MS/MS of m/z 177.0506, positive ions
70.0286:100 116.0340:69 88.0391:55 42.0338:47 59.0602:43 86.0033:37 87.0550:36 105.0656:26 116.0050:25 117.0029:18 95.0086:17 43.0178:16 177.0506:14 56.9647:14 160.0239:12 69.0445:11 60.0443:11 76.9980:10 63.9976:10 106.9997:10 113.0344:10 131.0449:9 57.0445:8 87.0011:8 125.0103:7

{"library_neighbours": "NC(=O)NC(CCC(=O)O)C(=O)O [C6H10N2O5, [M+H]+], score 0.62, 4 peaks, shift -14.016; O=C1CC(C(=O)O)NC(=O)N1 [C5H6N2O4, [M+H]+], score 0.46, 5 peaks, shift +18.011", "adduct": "[M+H]+", "candidate_formulas": "C5H8N2O5 (0.0 ppm), C11H6F2 (-2.5 ppm), C8H13ClS (+3.8 ppm), C6H12N2S2 (-4.9 ppm)", "formula": "C5H8N2O5", "smiles": "NC(CNC(=O)C(=O)O)C(=O)O", "name": "Dencichin", "main_family": "Fabaceae", "instrument": "Orbitrap ID-X, MSn scans merged into one pseudo-MS2", "collision_energy": "stepped or merged NCE 15/20/40/60"}
